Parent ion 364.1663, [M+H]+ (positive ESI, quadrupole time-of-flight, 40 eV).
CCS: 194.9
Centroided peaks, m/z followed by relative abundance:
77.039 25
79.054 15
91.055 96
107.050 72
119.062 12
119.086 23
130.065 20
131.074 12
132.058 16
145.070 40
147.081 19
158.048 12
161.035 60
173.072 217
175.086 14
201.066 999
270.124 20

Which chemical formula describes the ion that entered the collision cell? C21H22N3O3+
The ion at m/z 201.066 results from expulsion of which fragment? C10H13NO
Any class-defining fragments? 77.039 = phenyl
Which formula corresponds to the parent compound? C21H21N3O3
What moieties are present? amide; benzene ring; imidazole
2D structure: C1C(COc2ccccc2)CN1C(=O)c1ccc2c(c1)[nH]c(=O)n2C1CC1
